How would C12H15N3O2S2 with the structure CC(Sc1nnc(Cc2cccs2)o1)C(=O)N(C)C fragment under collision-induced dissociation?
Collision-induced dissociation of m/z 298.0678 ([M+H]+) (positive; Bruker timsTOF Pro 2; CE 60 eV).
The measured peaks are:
97.0108 [100]; 72.0809 [80]; 72.0446 [28]; 70.0654 [9]; 99.0063 [7]; 100.0759 [4]; 109.0103 [3]; 77.0389 [2]
CCS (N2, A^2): 167.1
